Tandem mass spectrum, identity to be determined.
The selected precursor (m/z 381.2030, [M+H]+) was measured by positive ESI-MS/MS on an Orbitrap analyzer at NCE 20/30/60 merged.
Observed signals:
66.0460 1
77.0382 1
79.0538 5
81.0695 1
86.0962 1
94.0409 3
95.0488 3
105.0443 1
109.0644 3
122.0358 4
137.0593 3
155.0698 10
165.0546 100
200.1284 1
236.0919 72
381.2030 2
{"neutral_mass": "380.1947", "formula": "C19H28N2O6", "rdbe": "7", "smiles": "COC(=O)C(CC(C)C)NC(=O)CCNC(=O)c1ccc(OC)c(OC)c1"}
